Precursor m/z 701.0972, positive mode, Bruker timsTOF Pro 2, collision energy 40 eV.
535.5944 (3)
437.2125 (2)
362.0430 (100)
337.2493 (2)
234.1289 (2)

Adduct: [2M+Na]+
Formula: C15H15Cl2N3O2
Precursor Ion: C30H30Cl4N6NaO4+
Fragments: 362.0430 C15H15Cl2N3NaO2+
